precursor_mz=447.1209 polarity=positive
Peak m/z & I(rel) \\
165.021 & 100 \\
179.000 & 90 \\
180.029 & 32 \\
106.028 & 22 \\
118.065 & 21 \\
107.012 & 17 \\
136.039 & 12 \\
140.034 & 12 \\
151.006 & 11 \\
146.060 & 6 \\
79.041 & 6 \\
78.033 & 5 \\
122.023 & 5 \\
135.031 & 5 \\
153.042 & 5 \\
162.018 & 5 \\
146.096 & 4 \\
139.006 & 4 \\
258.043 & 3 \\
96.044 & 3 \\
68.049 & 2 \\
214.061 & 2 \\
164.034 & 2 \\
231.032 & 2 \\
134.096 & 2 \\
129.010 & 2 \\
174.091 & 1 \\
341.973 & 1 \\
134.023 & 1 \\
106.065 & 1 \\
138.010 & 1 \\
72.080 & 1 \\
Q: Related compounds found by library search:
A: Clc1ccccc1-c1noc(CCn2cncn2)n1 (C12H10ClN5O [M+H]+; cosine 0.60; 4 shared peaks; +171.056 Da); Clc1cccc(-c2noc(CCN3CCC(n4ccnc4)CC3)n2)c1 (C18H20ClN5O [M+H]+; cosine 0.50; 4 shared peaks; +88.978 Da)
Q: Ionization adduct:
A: [M+H]+
Q: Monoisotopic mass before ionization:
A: 446.1146
Q: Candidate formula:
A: C24H19ClN4O3
Q: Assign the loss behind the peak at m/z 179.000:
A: C16H16N2O2
Q: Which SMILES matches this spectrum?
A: O=C(Cn1cccc(-c2nc(-c3ccc(Cl)cc3)no2)c1=O)N1CCCc2ccccc21
Q: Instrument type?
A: Orbitrap ID-X
Q: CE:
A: 60% (normalized)
